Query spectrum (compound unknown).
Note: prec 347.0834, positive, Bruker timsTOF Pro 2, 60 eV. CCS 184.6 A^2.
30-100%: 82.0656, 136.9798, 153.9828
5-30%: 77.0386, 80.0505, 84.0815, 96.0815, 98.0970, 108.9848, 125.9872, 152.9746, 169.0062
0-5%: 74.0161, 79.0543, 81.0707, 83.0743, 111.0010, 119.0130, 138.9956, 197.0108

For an [M+H]+ ion, the uncharged species has mass 347.0834 - 1.0073 = 346.0761 Da.
Elemental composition C14H19ClN2O4S (+2.1 ppm, RDBE 6), picked from 118 formulas within 10 ppm.
What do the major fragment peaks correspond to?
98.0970 C6H12N+, loss of C8H8ClNO4S
96.0815 C6H10N+, loss of C8H10ClNO4S
82.0656 C5H8N+, loss of C9H12ClNO4S
80.0505 C5H6N+, loss of C9H14ClNO4S
77.0386 C6H5+, loss of C8H15ClN2O4S; phenyl
Cleavage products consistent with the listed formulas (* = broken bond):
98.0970 *CC1CCCNC1
96.0815 *CC1CCCNC1
82.0656 *C1CCCNC1
Result: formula C14H19ClN2O4S, SMILES COC(=O)c1ccc(S(=O)(=O)NCC2CCCNC2)cc1Cl
